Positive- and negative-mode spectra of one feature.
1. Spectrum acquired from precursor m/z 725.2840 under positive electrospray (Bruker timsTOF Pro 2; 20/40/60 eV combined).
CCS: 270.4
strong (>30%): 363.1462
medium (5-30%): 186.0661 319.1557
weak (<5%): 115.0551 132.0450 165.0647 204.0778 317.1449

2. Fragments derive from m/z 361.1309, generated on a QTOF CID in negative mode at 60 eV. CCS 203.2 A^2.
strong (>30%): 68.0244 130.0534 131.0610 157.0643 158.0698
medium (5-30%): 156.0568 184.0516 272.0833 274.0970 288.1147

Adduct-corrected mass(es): 362.1384 from 725.2840 as [2M+H]+; 362.1382 from 361.1309 as [M-H]-.
FORMULA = C20H18N4O3
FRAGMENTS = from the [M-H]- precursor, 288.1147 C18H14N3O-; 274.0970 C17H12N3O-; 184.0516 C10H6N3O-; 156.0568 C9H6N3-; 68.0244 C2H2N3-
NAME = 2-[2-methyl-4-(1H-1,2,4-triazol-1-yl)benzoyl]-1,2,3,4-tetrahydroisoquinoline-3-carboxylic acid
SMILES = Cc1cc(-n2cncn2)ccc1C(=O)N1Cc2ccccc2CC1C(=O)O
